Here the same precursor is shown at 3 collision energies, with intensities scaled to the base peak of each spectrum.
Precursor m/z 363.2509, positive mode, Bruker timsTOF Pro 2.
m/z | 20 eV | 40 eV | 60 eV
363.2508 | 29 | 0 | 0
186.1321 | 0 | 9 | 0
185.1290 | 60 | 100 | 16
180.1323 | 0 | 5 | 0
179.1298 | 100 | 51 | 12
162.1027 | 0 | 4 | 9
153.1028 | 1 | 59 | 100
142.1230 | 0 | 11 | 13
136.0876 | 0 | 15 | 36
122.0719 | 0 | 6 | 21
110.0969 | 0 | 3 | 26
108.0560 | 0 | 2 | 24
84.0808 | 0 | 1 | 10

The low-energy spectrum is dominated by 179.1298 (C9H15N4+), the high-energy spectrum by 153.1028 (C8H13N2O+).
By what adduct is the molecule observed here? [M+H]+. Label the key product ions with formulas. 185.1290 C9H17N2O2+; 179.1298 C9H15N4+; 153.1028 C8H13N2O+; 142.1230 C8H16NO+; 136.0876 C7H10N3+; 122.0719 C6H8N3+; 110.0969 C7H12N+; 108.0560 C5H6N3+. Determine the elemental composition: C18H30N6O2. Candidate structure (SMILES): COCCN1CCC(NC(=O)N2CCCN(c3cccnn3)CC2)CC1.
